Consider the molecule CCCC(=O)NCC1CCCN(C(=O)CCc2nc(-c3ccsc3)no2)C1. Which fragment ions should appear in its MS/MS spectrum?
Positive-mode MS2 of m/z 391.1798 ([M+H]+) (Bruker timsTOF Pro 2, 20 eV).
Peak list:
98.0966,2[C6H12N+] 167.1547,7[C10H19N2+] 185.1654,6[C10H21N2O+] 197.1292,3[C10H17N2O2+] 207.0231,7 267.1713,44 304.1117,15[C15H18N3O2S+] 321.1388,30[C15H21N4O2S+] 323.1367,3 373.1705,2[C19H25N4O2S+] 391.1805,100[C19H27N4O3S+].
